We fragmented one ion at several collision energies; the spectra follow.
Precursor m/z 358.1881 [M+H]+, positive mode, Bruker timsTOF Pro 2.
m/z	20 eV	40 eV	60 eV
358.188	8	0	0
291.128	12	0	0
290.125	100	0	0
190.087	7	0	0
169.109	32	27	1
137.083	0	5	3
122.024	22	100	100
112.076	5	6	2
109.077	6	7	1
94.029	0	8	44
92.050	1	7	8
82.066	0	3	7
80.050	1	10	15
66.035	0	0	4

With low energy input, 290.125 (C13H16N5O3+) is the prominent product ion; with high energy input, 122.024 (C6H4NO2+) is.
fragments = 290.125 C13H16N5O3+, 169.109 C7H13N4O+, 122.024 C6H4NO2+, 94.029 C5H4NO+, 80.050 C5H6N+
formula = C18H23N5O3
smiles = COC1CN(C(=O)c2ccc(OC3CCCC3)nc2)CC1c1c[nH]nn1
name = 2-(cyclopentyloxy)-5-[(3S,4S)-3-methoxy-4-(1H-1,2,3-triazol-4-yl)pyrrolidine-1-carbonyl]pyridine
